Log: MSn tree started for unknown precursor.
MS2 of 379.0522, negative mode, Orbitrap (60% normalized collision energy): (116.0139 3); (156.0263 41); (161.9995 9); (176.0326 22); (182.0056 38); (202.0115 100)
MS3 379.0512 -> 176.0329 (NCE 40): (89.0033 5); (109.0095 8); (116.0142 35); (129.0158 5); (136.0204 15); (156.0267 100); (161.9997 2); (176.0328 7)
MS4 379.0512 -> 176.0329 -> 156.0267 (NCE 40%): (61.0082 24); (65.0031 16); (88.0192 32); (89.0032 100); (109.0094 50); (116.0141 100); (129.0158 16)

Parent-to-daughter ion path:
C15H9F6N2O3- -(C8H4F3NO2)-> C7H5F3NO- -(FH)-> C7H4F2NO-
So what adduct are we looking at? [M-H]-. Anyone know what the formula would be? C15H10F6N2O3. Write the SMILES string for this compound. O=C(Nc1cc(C(F)(F)F)ccc1O)Nc1cc(C(F)(F)F)ccc1O.
